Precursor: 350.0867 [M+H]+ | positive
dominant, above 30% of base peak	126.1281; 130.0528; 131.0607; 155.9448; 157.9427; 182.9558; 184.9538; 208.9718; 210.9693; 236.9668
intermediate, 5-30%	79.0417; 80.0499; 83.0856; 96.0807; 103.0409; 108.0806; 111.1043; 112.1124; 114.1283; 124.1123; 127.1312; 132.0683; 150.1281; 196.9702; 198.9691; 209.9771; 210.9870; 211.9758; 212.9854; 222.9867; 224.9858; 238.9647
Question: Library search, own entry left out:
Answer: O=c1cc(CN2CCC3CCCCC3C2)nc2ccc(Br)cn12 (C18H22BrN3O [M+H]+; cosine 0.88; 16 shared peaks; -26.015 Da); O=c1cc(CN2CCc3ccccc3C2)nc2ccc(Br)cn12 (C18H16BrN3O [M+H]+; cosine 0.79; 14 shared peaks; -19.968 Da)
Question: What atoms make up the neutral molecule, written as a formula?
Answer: C16H20BrN3O
Question: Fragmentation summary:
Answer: 236.9668 C9H6BrN2O+; 208.9718 C8H6BrN2+; 131.0607 C8H7N2+; 130.0528 C8H6N2+; 126.1281 C8H16N+
Question: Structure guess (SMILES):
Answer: CC1CC(C)CN(Cc2cc(=O)n3cc(Br)ccc3n2)C1
Question: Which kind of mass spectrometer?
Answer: Bruker timsTOF Pro 2
Question: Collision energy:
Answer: 60 eV
Question: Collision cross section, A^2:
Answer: 175.3
